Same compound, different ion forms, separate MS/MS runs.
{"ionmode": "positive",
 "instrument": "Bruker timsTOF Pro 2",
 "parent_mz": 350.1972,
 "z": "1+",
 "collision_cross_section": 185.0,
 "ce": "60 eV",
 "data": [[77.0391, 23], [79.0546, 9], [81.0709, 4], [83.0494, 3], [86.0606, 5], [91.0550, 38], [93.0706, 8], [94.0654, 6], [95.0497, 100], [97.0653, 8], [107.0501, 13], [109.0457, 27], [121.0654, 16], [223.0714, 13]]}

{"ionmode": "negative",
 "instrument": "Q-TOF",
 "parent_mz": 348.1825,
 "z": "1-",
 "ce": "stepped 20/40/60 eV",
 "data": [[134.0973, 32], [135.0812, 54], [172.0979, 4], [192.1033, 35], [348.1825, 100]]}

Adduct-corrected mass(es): 349.1899 from 350.1972 as [M+H]+, 349.1898 from 348.1825 as [M-H]-.
Neutral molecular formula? C19H27NO5. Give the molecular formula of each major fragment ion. from the [M+H]+ precursor, 121.0654 C8H9O+; 107.0501 C7H7O+; 95.0497 C6H7O+; 91.0550 C7H7+; 77.0391 C6H5+. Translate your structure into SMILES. c1cccc(OCC(=O)NCC(C(=O)O)C2CCOCC2)c1C(C)C.
